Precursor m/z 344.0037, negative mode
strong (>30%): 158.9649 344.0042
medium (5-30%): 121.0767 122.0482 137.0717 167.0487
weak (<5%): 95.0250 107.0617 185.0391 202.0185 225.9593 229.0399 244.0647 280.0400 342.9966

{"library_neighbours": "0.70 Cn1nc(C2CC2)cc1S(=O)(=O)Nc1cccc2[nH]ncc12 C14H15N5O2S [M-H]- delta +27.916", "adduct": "[M-H]-", "candidate_formulas": "C13H10Cl2F5N (-0.2 ppm), C13H13Cl2N3O2S (+1.2 ppm), C18H5FN3O2P (+1.8 ppm), C13H6F3NO7 (+3.9 ppm); 115 CHNOPSFCl formulas within 10 ppm", "formula": "C13H13Cl2N3O2S", "smiles": "Cn1nc(C2CC2)cc1S(=O)(=O)Nc1c(Cl)cccc1Cl", "instrument": "Bruker timsTOF Pro 2", "collision_energy": "40 eV", "ccs": "171.1"}
